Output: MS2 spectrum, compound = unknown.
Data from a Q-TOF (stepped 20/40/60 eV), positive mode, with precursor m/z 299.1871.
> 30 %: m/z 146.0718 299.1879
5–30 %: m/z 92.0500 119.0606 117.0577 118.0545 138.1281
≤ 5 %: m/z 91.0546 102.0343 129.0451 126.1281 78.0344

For [M+H]+ the neutral molecule weighs 299.1871 - 1.0073 = 298.1798.
Mass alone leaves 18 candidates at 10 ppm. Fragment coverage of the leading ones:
C17H22N4O +1.6 ppm, 96%
C14H23FN4O2 -2.3 ppm, 32%
C15H27N2O2P -4.0 ppm, 32%
C10H19FN10 +6.7 ppm, 93%
Candidates C17H22N4O and C10H19FN10 share identical fragment coverage; final call C17H22N4O (+1.6 ppm, RDBE 9).
Here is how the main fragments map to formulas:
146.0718 C8H8N3+, loss of C9H15NO
138.1281 C9H16N+, loss of C8H7N3O
129.0451 C8H5N2+, loss of C9H18N2O
126.1281 C8H16N+, loss of C9H7N3O
117.0577 C8H7N+, loss of C9H16N3O
92.0500 C6H6N+, loss of C11H17N3O
91.0546 C7H7+, loss of C10H16N4O
All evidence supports C17H22N4O with the connectivity Cc1nn(CC(=O)N2CCCC3CCCC32)c2ncccc12.
